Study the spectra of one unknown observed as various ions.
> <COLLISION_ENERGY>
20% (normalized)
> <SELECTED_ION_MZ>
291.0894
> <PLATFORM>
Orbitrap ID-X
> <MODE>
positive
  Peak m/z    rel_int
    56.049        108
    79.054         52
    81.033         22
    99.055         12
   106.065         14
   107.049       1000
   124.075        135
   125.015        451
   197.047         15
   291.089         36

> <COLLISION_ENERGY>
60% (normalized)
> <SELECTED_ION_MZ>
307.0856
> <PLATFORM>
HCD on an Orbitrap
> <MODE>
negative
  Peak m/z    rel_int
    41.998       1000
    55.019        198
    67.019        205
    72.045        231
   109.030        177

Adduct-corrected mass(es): 308.0927 from 291.0894 as [M+H-H2O]+; 308.0929 from 307.0856 as [M-H]-.
1. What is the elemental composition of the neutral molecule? C15H17ClN2O3
2. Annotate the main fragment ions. from the [M-H]- precursor, 109.030 C6H5O2-; 72.045 C3H6NO-; 67.019 C4H3O-; 55.019 C3H3O-; 41.998 CNO-
3. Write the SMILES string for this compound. O=C(NCCC(O)c1ccco1)NCc1ccc(Cl)cc1
